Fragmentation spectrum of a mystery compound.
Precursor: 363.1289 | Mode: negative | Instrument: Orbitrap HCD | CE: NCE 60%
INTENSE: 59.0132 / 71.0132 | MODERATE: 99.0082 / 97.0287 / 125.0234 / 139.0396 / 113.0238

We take [M-H]-, so the intact neutral weighs 363.1289 + 1.0073 = 364.1362 Da.
49 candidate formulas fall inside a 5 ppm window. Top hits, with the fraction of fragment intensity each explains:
C14H19F3N4O4 +0.9 ppm, 100%
C12H16N10O4 +1.6 ppm, 100%
C15H24O10 -2.1 ppm, 100%
Rather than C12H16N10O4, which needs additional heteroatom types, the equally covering C15H24O10 is selected (-2.1 ppm, RDBE 4).
Breaking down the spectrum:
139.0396 C7H7O3-, loss of C8H16O7
125.0234 C6H5O3-, loss of C9H18O7
113.0238 C5H5O3-, loss of C10H18O7; hexuronic-acid or hexose ring fragment
99.0082 C4H3O3-, loss of C11H20O7
97.0287 C5H5O2-, loss of C10H18O8
71.0132 C3H3O2-, loss of C12H20O8
59.0132 C2H3O2-, loss of C13H20O8; acetate or sugar cross-ring ion
Pathway/superclass/class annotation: Terpenoids; Monoterpenoids
Which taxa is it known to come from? Scrophularia ningpoensis, Harpagophytum procumbens, Ajuga reptans, Ajuga decumbens, among others
Taken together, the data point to Harpagide (C15H24O10; CC1(O)CC(O)C2(O)C=COC(OC3OC(CO)C(O)C(O)C3O)C12).
A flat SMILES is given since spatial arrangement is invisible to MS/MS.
